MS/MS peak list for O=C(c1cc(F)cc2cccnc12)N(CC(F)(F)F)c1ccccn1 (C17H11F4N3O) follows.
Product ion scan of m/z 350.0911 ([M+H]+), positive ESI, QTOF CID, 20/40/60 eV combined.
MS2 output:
s, above 30% of base peak at m/z 174.0365, 146.0410.
m, 5-30% at m/z 126.0347.
w, below 5% at m/z 350.0921, 154.0409.
CCS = 168.4
